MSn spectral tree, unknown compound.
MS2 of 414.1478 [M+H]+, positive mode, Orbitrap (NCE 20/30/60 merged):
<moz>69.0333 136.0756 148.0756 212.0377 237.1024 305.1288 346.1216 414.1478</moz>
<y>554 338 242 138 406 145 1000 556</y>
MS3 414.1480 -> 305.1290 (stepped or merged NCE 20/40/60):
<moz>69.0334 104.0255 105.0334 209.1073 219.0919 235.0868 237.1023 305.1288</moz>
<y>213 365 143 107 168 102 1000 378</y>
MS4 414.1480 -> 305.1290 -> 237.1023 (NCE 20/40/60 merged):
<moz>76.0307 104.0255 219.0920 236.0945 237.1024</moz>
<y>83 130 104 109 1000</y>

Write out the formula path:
C21H24N3O4S+ -(C2H7NO2S)-> C19H17N2O2+ -(C4H4O)-> C15H13N2O+
formula	C21H23N3O4S
smiles	CN(C)S(=O)(=O)c1ccc(C(=O)Nc2ccc3c(c2)N(C(=O)C2CC2)CC3)cc1
